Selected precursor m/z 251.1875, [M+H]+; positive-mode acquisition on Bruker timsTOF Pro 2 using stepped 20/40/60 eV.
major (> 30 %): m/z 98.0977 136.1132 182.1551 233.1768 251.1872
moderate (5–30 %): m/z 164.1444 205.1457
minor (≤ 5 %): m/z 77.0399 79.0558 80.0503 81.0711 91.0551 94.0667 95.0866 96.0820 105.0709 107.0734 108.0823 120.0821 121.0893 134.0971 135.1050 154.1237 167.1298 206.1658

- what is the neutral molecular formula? C13H22N4O
- Structural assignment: OC1(CN2CCC(Cn3cncn3)CC2)CCC1
